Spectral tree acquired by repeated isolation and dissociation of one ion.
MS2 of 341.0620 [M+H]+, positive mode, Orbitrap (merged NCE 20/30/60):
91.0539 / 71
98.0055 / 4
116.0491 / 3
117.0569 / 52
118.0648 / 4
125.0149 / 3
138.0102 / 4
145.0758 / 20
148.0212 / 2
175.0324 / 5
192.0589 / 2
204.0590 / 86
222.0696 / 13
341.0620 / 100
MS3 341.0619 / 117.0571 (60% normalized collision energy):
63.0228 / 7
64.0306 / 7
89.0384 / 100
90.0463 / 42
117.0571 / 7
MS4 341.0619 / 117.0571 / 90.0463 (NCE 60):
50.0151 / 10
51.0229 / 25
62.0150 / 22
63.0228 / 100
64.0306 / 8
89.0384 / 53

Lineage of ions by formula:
C17H14ClN4S+, minus C9H7ClN3S gives C8H7N+, minus CHN gives C7H6+
formula	C17H13ClN4S
name	3-benzyl-6-(4-chlorophenyl)-5H-[1,2,4]triazolo[3,4-b][1,3,4]thiadiazine
smiles	Clc1ccc(C2=CSc3nnc(Cc4ccccc4)n3N2)cc1
